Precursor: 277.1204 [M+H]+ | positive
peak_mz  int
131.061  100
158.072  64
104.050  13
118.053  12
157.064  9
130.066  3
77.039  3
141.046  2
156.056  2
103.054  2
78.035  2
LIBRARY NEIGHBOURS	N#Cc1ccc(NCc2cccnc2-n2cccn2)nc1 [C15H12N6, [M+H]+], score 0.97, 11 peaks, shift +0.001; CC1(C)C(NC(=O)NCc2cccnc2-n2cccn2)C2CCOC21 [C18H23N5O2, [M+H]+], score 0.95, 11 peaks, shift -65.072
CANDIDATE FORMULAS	C12H21FN2S2 (+0.4 ppm), C15H12N6 (+2.8 ppm), C14H22ClFS (+6.0 ppm), C11H17F5O2 (-6.3 ppm), C19H16O2 (-6.9 ppm); 25 CHNOPSFCl formulas within 10 ppm
FORMULA	C15H12N6
SMILES	c1ccnc(NCc2cccnc2-n2cccn2)c1C#N
NAME	2-({[2-(1H-pyrazol-1-yl)pyridin-3-yl]methyl}amino)pyridine-3-carbonitrile
INSTRUMENT	Bruker timsTOF Pro 2
COLLISION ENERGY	40 eV
CCS	160.7
